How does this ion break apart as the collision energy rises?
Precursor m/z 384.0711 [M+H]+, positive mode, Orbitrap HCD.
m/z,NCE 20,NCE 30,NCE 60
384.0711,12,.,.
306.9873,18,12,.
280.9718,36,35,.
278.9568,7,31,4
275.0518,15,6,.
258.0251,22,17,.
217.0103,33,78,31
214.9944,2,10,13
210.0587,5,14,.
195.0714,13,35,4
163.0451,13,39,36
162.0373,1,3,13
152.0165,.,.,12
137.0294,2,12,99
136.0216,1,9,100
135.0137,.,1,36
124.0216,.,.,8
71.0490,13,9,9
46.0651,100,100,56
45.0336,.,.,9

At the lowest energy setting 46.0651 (C2H8N+) is the base peak; at the highest, 136.0216 (C7H6NS+) is.
Which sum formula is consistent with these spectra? C12H21N3O5S3. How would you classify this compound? Organoheterocyclic compounds > Thienothiazines. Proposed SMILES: CCNC1CN(CCCOC)S(=O)(=O)c2sc(S(N)(=O)=O)cc21. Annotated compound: Brinzolamide.
